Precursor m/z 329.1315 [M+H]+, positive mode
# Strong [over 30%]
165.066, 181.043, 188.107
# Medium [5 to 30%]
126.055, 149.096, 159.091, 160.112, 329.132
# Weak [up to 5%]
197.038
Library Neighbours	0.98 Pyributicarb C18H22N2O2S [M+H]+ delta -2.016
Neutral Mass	328.1245
Formula	C18H20N2O2S
Rdbe	10
Class	Benzenoids / Tetralins
Name	Liranaftate
Smiles	COc1cccc(N(C)C(=S)Oc2ccc3c(c2)CCCC3)n1
Instrument	Orbitrap ID-X
Collision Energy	NCE 20
